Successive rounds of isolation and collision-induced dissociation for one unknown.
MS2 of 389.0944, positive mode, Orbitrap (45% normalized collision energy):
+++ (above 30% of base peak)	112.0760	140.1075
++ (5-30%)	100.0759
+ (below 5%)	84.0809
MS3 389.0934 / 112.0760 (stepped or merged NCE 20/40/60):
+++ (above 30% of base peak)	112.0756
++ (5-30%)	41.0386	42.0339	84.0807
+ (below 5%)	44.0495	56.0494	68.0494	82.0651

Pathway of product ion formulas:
C16H22ClN2O5S+, minus C10H12ClNO4S gives C6H10NO+
adduct	[M+H]+
formula	C16H21ClN2O5S
smiles	Cc1c(Cl)cc(C(=O)O)cc1S(=O)(=O)NCC1(N2CCOCC2)CC1
